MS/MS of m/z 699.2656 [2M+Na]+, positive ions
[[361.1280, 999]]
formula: C18H18N4O3
fragments: 361.1280 C18H18N4NaO3+
instrument: Bruker timsTOF Pro 2
collision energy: 20/40/60 eV combined
ccs: 250.3
